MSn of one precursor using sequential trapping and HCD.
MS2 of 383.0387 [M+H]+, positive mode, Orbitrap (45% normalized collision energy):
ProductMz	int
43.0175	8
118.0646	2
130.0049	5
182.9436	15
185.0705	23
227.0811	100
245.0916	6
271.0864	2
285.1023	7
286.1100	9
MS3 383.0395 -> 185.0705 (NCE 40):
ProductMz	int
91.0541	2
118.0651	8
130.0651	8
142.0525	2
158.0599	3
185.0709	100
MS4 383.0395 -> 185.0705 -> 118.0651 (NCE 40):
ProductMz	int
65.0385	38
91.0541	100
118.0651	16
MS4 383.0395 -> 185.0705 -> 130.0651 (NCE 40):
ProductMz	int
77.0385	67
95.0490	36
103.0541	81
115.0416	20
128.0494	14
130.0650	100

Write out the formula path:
C19H16BrN2O2+ -(C8H7BrO)-> C11H9N2O+ -(C2HNO)-> C9H8N+
What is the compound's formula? C19H15BrN2O2. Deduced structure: CC(=O)c1nn(-c2cccc(C)c2)cc1C(=O)c1cccc(Br)c1.
